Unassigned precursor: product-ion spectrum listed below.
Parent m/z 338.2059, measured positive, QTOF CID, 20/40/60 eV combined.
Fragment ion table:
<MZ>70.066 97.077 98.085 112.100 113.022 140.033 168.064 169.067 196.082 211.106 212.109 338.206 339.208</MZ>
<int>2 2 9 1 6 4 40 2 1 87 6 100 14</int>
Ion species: [M+H]+
Deduce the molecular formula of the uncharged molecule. C15H26F3N3O2
Top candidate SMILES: CC1CCCCN1C(=O)CN1CCN(CC(O)C(F)(F)F)CC1
